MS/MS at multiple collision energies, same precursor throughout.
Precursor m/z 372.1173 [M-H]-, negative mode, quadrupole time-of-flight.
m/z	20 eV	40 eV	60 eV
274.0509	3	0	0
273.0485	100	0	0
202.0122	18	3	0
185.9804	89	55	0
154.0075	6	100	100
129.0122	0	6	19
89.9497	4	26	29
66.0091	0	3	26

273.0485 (C9H13N4O2S2-) is most intense at low collision energy but is overtaken by 154.0075 (C5H4N3OS-) at high collision energy.
Main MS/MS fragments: 273.0485 C9H13N4O2S2-; 202.0122 C6H8N3OS2-; 185.9804 C5H4N3OS2-; 154.0075 C5H4N3OS-; 129.0122 C4H5N2OS-
Chemical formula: C14H23N5O3S2
Can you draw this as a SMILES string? CC(Sc1nnc(N2CCOCC2)s1)C(=O)NC(=O)NC(C)(C)C
